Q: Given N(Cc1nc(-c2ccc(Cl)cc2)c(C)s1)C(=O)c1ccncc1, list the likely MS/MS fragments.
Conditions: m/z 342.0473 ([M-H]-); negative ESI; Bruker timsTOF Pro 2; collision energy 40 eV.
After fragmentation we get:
strong (>30%): 174.012 207.999 [C10H7ClNS-]
medium (5-30%): 138.035 150.012
weak (<5%): 192.975 [C9H4ClNS-]
Ion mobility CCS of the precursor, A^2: 187.7
